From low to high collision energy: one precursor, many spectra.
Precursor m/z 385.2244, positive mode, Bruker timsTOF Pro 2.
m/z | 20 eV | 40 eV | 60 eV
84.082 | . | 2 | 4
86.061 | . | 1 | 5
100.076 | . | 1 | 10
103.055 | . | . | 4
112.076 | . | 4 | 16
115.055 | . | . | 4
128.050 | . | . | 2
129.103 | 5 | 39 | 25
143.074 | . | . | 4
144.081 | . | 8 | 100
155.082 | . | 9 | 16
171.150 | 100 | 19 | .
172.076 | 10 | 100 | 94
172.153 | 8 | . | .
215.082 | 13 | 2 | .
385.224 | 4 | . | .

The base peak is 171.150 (C9H19N2O+) when the collision energy is low and 144.081 (C10H10N+) when it is high.
ADDUCT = [M+H]+
FORMULA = C21H28N4O3
SMILES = CC1CC(N2CCOCC2)CN1C(=O)NCc1cc2ccccc2n(C)c1=O
